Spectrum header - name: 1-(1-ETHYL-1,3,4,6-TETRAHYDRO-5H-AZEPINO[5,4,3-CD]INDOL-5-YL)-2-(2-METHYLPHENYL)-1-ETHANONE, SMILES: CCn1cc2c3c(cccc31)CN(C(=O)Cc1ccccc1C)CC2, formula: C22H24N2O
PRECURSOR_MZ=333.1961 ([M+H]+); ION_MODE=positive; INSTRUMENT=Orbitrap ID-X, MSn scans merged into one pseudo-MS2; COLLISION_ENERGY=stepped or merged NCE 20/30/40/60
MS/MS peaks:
**TALL** 105.0696 [C8H9+]	144.0806 [C10H10N+]	172.1120 [C12H14N+]	174.1277 [C12H16N+]	184.1120 [C13H14N+]	201.1385 [C13H17N2+]	333.1959 [C22H25N2O+]
**MEDIUM** 129.0697 [C10H9+]	143.0728 [C10H9N+]	146.0962 [C10H12N+]	154.0649 [C11H8N+]	172.0994 [C11H12N2+]
